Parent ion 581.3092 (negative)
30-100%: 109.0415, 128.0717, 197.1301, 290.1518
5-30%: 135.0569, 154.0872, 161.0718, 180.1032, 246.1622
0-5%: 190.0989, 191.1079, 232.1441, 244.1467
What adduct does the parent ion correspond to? [2M-H]-
What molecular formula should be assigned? C15H21N3O3
Rings/DBs: 7
functional_groups: carboxylic acid, amide, tertiary amine
Propose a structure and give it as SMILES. O=C(O)CN(CC1CC1)C1CC(NC(=O)c2ccc[nH]2)C1
Instrument: Bruker timsTOF Pro 2
Collision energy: 60 eV
Collision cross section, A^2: 233.4
